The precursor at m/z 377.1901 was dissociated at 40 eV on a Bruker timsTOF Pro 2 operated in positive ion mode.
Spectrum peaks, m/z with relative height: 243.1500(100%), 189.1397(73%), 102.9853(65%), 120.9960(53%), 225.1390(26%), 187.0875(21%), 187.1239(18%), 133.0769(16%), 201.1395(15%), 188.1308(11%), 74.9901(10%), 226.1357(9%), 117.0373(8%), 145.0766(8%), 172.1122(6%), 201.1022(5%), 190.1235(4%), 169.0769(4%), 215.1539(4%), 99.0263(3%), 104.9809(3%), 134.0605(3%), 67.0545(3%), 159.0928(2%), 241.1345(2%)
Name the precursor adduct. [M+H]+. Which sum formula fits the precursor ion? C20H29N2O3S+. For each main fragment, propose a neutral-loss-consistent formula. 189.1397 C12H17N2+; 120.9960 C3H5O3S+; 102.9853 C3H3O2S+. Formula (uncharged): C20H28N2O3S. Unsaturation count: 8. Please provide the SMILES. O=S(=O)(CCC(=O)Nc1ccc2c(ccn2CC(C)C)c1)C1CCCC1.
